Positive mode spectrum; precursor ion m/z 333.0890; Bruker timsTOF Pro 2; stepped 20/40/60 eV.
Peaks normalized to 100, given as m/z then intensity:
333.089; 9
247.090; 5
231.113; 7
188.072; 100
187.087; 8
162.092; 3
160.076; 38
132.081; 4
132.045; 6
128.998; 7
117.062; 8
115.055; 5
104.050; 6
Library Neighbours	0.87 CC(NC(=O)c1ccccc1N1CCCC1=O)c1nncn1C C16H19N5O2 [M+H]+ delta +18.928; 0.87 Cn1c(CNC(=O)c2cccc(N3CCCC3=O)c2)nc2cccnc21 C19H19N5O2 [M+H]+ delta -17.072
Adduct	[M+H]+
Formula	C14H15F3N2O2S
Fragments	247.090 C13H15N2OS+; 231.113 C13H15N2O2+; 187.087 C11H11N2O+; 162.092 C10H12NO+; 160.076 C10H10NO+; 132.081 C9H10N+; 128.998 C3H4F3S+; 115.055 C9H7+
Rdbe	7
Smiles	O=C(NCCSC(F)(F)F)c1cccc(N2CCCC2=O)c1
